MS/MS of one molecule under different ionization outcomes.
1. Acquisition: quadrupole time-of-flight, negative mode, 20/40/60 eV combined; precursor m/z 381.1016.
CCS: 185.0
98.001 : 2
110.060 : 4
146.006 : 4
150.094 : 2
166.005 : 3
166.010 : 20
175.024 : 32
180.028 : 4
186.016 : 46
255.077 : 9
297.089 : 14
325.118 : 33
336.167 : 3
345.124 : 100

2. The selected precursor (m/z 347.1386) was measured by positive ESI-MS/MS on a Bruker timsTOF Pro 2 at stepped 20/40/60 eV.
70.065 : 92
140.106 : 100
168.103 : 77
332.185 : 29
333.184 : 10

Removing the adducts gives 346.1322 from 381.1016 as [M+Cl]-; 346.1313 from 347.1386 as [M+H]+.
State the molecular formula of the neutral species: C16H18F4N2O2
Key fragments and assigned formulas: from the [M+Cl]- precursor, 345.124 C16H17F4N2O2-, 325.118 C16H16F3N2O2-, 166.010 C8H2F2NO-, 110.060 C6H8NO-
Assigned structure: CC(C)C(=O)N1CCCC1C(=O)Nc1cc(C(F)(F)F)ccc1F
Record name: N-[2-fluoro-5-(trifluoromethyl)phenyl]-1-(2-methylpropanoyl)pyrrolidine-2-carboxamide
